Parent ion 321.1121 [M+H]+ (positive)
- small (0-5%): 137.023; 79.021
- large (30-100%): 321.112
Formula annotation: C20H16O4
Compound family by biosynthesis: Shikimates and Phenylpropanoids / Isoflavonoids / Isoflavones
Structure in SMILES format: CC1(C)C=Cc2cc(-c3coc4cc(O)ccc4c3=O)ccc2O1
Name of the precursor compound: Corylin
Which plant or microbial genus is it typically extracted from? Cullen
Instrument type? Orbitrap ID-X
Collision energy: NCE 20%
